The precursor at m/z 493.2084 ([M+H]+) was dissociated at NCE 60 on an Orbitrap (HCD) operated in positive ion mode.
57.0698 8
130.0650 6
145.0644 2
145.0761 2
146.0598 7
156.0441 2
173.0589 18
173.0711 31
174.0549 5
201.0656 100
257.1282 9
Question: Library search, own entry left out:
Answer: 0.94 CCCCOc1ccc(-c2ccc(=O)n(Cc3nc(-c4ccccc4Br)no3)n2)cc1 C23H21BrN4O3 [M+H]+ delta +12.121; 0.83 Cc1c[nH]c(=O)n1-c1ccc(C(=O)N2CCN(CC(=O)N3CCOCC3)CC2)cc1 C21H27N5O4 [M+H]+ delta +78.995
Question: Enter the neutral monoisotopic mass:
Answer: 492.2009
Question: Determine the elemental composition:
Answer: C26H28N4O6
Question: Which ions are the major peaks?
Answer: 257.1282 C15H17N2O2+; 201.0656 C11H9N2O2+; 173.0711 C10H9N2O+; 57.0698 C4H9+
Question: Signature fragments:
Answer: 57.0698 = butyl cation
Question: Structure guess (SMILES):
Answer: CCCCOc1ccc(-c2ccc(=O)n(Cc3nc(-c4cc(OC)c(OC)c(OC)c4)no3)n2)cc1
Question: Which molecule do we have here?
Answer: 6-(4-BUTOXYPHENYL)-2-{[3-(3,4,5-TRIMETHOXYPHENYL)-1,2,4-OXADIAZOL-5-YL]METHYL}-2,3-DIHYDROPYRIDAZIN-3-ONE
